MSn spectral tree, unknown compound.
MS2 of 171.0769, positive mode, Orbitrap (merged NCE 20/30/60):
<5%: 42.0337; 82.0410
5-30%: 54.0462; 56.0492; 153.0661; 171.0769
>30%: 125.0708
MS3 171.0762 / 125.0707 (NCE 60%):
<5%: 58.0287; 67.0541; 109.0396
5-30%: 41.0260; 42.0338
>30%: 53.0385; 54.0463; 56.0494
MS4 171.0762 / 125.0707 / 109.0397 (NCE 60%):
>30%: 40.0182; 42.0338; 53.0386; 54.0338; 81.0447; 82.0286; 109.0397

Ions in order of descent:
C7H11N2O3+, minus CH2O2 gives C6H9N2O+, minus CH4 gives C5H5N2O+
adduct: [M+H]+
formula: C7H10N2O3
smiles: CC1=NN(C)C(=O)C1CC(=O)O
